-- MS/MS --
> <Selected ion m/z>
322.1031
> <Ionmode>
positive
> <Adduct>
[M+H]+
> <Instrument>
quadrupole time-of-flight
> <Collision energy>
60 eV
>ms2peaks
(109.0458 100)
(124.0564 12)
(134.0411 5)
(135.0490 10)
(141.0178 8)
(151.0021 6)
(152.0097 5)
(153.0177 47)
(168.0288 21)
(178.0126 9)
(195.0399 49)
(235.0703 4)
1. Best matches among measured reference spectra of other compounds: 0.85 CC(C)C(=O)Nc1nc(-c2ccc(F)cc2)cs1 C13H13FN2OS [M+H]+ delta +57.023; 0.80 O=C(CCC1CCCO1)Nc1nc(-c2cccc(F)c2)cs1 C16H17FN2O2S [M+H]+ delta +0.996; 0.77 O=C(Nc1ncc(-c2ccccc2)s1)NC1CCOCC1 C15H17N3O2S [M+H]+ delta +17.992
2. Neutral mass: 321.0947
3. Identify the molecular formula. C15H16FN3O2S
4. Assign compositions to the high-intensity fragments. 235.0703 C12H12FN2S+; 195.0399 C9H8FN2S+; 178.0126 C9H5FNS+; 109.0458 C7H6F+
5. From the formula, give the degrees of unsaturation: 9
6. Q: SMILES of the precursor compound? s1cc(-c2ccc(F)cc2)nc1NC(=O)C(C)(C)NC(C)=O
